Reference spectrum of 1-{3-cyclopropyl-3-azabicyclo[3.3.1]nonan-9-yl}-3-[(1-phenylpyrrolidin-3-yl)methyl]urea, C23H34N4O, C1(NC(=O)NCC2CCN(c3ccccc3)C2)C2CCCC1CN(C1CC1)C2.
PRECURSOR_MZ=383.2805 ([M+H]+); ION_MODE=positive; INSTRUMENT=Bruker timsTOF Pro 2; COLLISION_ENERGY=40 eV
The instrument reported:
207.149;100 [C12H19N2O+] 203.118;49 [C12H15N2O+] 164.144;24 [C11H18N+] 160.112;14 [C11H14N+]
158.097;8 [C11H12N+] 177.139;7 [C11H17N2+]
